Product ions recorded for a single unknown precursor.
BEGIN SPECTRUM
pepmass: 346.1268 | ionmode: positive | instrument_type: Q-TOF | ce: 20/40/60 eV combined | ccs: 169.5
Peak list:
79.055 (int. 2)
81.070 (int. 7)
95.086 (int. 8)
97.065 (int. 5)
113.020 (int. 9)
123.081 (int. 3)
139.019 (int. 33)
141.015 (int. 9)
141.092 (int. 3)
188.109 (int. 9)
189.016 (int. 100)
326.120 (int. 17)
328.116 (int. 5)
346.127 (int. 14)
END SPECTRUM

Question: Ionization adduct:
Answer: [M+H]+
Question: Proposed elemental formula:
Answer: C16H18F3NO4
Question: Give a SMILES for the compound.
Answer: O=C(O)CCC1CCCN(C(=O)c2ccc(F)cc2OC(F)F)C1
